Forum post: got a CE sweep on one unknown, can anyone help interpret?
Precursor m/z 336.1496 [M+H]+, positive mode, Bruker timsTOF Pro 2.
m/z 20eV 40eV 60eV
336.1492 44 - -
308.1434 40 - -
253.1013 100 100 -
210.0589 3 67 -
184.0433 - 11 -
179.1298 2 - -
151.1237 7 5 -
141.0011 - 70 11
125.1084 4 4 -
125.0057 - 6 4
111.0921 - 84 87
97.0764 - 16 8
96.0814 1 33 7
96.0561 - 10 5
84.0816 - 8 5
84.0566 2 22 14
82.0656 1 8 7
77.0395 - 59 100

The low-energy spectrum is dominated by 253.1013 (C12H17N2O2S+), the high-energy spectrum by 77.0395 (C6H5+).
- Major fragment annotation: 253.1013 C12H17N2O2S+, 210.0589 C10H12NO2S+, 184.0433 C8H10NO2S+, 141.0011 C6H5O2S+, 111.0921 C6H11N2+, 97.0764 C5H9N2+, 96.0814 C6H10N+, 84.0566 C3H6N3+
- Molecular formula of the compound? C15H21N5O2S
- Give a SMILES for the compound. Cn1nncc1CN1CCC(NS(=O)(=O)c2ccccc2)CC1
